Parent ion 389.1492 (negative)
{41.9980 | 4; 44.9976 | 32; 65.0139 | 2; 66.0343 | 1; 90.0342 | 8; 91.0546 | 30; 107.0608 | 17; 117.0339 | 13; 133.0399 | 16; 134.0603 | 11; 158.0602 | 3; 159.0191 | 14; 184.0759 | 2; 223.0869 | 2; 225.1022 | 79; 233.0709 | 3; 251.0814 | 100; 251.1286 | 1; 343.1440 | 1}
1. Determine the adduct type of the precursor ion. [M+HCOO]-
2. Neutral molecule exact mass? 344.1525
3. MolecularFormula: C22H20N2O2
4. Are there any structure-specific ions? 41.9980 = cyanate
5. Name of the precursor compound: N-(4-methylphenyl)-3-[(phenylacetyl)amino]benzamide
6. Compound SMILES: Cc1ccc(NC(=O)c2cccc(NC(=O)Cc3ccccc3)c2)cc1
7. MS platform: Orbitrap ID-X
8. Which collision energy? NCE 60%
